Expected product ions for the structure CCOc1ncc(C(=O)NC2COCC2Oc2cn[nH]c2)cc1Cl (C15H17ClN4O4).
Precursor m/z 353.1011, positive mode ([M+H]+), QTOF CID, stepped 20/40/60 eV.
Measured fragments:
mz_values: [155.9857,184.0168,353.1019,127.9905,72.9849,325.0707,170.0936,99.9954,253.0745,135.0560]
intensity_values: [100,84,31,23,9,5,5,4,4,2]
CCS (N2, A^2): 178.7
